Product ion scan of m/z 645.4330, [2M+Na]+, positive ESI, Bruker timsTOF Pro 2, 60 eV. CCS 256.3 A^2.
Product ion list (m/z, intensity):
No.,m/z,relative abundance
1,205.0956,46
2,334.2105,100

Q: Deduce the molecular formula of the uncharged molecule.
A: C16H29N3O3
Q: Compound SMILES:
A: CCC1CN(C(=O)NC2CCC(C(=O)NC)CC2)CC(C)O1
Q: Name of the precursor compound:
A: 2-ethyl-6-methyl-N-[4-(methylcarbamoyl)cyclohexyl]morpholine-4-carboxamide
